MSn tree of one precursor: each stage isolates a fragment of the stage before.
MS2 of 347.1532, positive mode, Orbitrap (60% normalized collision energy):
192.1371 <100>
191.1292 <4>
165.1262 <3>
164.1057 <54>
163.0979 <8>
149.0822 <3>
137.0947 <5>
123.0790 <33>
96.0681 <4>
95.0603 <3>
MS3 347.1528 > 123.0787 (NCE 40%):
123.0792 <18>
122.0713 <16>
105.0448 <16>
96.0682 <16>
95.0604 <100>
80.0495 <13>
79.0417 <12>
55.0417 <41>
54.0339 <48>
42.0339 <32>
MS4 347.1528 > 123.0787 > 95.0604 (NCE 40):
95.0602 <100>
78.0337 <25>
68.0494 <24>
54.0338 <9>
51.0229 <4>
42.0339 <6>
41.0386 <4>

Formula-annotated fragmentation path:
C17H23N4O2S+ -(C11H14NO2S)-> C6H9N3+ -(CH2N)-> C5H7N2+
Adduct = [M+H]+
Formula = C17H22N4O2S
Smiles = Cc1ccc(S(=O)(=O)Nc2c(C)nc(N3CCCC3)nc2C)cc1
